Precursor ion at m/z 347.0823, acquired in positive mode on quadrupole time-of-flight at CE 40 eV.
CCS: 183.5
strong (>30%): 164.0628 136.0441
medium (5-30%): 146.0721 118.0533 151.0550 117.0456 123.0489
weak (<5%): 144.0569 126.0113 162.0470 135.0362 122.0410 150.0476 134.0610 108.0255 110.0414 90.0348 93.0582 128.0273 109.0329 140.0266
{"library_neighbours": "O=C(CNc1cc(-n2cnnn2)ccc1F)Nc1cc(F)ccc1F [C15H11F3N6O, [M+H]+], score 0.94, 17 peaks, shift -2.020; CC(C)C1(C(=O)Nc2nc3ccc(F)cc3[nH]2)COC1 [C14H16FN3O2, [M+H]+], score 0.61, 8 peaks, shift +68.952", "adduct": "[M+H]+", "neutral_mass": "346.0745", "candidate_formulas": "C15H12ClFN6O (+1.5 ppm), C11H17ClF2N2O6 (+2.0 ppm), C16H15FN4S2 (+8.1 ppm), C8H17ClFN6O4P (+8.3 ppm); 112 CHNOPSFCl formulas within 10 ppm", "formula": "C15H12ClFN6O", "fragments": "123.0489 C7H6FN+", "smiles": "c1(F)ccc(-n2cnnn2)cc1NCC(=O)Nc1ccccc1Cl"}
